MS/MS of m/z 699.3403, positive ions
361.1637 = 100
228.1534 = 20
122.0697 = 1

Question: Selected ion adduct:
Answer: [2M+Na]+
Question: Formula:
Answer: C19H22N4O2
Question: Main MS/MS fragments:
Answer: 361.1637 C19H22N4NaO2+
Question: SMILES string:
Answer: CN(C)c1ccc(C(=O)NCc2cccc(NC(=O)C3CC3)c2)cn1
Question: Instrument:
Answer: Bruker timsTOF Pro 2
Question: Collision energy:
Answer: 60 eV
Question: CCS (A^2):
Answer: 255.9
